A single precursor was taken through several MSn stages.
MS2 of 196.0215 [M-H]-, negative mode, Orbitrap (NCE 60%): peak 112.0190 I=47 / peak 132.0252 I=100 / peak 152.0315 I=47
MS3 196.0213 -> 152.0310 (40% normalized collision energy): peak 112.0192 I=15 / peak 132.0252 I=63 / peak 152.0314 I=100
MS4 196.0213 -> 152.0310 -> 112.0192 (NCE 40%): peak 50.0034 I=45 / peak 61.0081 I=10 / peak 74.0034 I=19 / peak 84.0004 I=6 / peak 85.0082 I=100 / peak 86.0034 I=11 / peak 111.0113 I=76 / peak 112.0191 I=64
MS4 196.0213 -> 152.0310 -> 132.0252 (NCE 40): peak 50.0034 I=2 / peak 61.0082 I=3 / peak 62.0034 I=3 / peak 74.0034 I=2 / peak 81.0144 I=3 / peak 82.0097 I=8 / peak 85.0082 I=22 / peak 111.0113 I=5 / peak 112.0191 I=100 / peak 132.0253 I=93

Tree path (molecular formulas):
C9H4F2NO2- -(CO2)-> C8H4F2N- -(F2H2)-> C8H2N-
C9H4F2NO2- -(CO2)-> C8H4F2N- -(FH)-> C8H3FN-
FORMULA	C9H5F2NO2
SMILES	O=C(O)c1cc2c(F)ccc(F)c2[nH]1
